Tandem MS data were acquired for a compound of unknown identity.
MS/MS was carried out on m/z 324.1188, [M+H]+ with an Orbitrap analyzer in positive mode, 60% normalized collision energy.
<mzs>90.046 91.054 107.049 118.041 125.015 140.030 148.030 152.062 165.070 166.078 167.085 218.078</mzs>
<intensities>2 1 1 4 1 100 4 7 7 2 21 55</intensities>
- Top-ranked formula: C20H15F2NO
- Proposed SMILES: O=C(Nc1c(F)cccc1F)C(c1ccccc1)c1ccccc1
